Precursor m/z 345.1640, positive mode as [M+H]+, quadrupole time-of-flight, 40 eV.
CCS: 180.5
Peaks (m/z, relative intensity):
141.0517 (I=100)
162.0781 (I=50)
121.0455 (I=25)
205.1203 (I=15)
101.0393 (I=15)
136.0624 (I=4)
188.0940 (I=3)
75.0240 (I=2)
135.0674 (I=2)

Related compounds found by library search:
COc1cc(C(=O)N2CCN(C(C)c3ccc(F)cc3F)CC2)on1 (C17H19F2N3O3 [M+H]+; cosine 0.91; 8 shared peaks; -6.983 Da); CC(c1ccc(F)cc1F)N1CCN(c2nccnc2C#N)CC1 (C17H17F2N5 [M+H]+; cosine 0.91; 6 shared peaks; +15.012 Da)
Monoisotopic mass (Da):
344.1561
From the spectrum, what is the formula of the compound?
C17H18F2N6
Annotate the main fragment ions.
205.1203 C9H13N6+, 188.0940 C9H10N5+, 162.0781 C7H8N5+, 141.0517 C8H7F2+, 136.0624 C5H6N5+, 121.0455 C8H6F+, 101.0393 C8H5+
Product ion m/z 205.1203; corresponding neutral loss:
C8H6F2
Top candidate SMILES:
CC(c1ccc(F)cc1F)N1CCN(c2ncnc3nc[nH]c23)CC1
Identity:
6-{4-[1-(2,4-difluorophenyl)ethyl]piperazin-1-yl}-7H-purine
